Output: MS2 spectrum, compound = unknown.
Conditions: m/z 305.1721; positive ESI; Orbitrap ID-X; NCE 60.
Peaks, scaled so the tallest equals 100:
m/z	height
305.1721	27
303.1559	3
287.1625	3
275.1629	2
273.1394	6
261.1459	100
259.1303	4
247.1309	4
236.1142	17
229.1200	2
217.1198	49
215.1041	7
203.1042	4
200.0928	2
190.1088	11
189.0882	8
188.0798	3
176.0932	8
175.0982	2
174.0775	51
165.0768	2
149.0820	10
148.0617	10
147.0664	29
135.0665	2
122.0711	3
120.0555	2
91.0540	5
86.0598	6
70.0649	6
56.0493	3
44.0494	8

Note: [M+H]+ assumed; M = 305.1721 - 1.0073 = 304.1648 Da.
Neutral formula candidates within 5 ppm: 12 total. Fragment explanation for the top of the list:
C14H20N6O2 +0.2 ppm, 98%
C16H23F3O2 -0.6 ppm, 52%
C14H28N2OS2 +1.7 ppm, 41%
C9H21ClN10 +3.0 ppm, 41%
C9H20F4N6O +4.4 ppm, 52%
Only C14H20N6O2 explains m/z 174.0775, assigning it to C8H8N5+; C16H23F3O2 does not.
The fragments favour C14H20N6O2 (+0.2 ppm; RDBE 8).
The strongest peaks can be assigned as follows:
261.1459 C12H17N6O+, loss of C2H4O
217.1198 C10H13N6+, loss of C4H8O2
190.1088 C9H12N5+, loss of C5H9NO2
174.0775 C8H8N5+, loss of C6H13NO2
148.0617 C6H6N5+, loss of C8H15NO2
Structure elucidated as Cn1ncc2c(N3CCOCC3)nc(N3CCOCC3)nc21; its formula is C14H20N6O2.
